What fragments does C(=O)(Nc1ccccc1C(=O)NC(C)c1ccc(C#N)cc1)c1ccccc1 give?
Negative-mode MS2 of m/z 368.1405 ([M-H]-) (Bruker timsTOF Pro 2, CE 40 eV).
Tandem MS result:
249.1041 24% (C16H13N2O-)
234.0810 27% (C15H10N2O-)
221.0729 39% (C14H9N2O-)
196.0772 100% (C13H10NO-)
194.0610 41% (C13H8NO-)
121.0295 24%
102.0354 70% (C7H4N-)
77.0400 21% (C6H5-)
Collision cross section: 189.9
